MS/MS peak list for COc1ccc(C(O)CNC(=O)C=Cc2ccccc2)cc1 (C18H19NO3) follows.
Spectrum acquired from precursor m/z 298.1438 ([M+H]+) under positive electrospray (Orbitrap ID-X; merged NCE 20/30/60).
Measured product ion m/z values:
strong (>30%): 103.054 [C8H7+] 131.049 [C9H7O+]
medium (5-30%): 280.134 [C18H18NO2+]
weak (<5%): 95.049 [C6H7O+] 135.044 [C8H7O2+] 159.080 [C11H11O+]
